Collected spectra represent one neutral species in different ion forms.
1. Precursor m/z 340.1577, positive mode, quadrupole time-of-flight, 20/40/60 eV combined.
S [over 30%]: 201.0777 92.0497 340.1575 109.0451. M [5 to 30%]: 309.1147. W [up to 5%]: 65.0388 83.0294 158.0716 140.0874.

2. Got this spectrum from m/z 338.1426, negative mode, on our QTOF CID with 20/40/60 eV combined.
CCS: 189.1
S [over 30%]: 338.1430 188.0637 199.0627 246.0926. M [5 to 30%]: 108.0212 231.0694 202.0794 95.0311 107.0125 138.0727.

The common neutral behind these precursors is 339.1504 from 340.1577 as [M+H]+; 339.1499 from 338.1426 as [M-H]-.
{"formula": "C18H18FN5O", "fragments": "from the [M+H]+ precursor, 309.1147 C17H14FN4O+; 201.0777 C10H9N4O+; 109.0451 C7H6F+; 92.0497 C6H6N+", "smiles": "CN(Cc1ccc(F)cc1)C(=O)Nc1cnn(Cc2ccccn2)c1", "name": "1-[(4-fluorophenyl)methyl]-1-methyl-3-{1-[(pyridin-2-yl)methyl]-1H-pyrazol-4-yl}urea"}
